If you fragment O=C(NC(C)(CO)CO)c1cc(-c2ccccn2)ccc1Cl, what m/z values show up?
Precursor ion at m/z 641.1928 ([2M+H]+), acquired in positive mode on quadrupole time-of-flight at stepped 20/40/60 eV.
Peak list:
321.1003 999 C16H18ClN2O3+
303.0886 100 C16H16ClN2O2+
216.0219 384 C12H7ClNO+
188.0254 31 C11H7ClN+
88.0755 28 C4H10NO+
Ion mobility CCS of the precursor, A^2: 234.5
